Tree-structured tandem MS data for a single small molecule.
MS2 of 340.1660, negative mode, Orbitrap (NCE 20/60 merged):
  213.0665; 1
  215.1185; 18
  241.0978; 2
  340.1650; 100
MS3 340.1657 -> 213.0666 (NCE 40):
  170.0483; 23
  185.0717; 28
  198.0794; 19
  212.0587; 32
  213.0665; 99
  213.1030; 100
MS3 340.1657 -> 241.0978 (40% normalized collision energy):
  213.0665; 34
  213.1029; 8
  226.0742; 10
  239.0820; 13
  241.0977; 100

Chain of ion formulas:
C19H22N3O3- -(C7H13NO)-> C12H9N2O2-
C19H22N3O3- -(C5H9NO)-> C14H13N2O2-
adduct	[M-H]-
formula	C19H23N3O3
class	Carboxylic acids and derivatives / Amino acids, peptides, and analogues
smiles	Cc1oc2nc3c(c(NC(=O)CN4CCCC4=O)c2c1C)CCCC3
name	Coluracetam
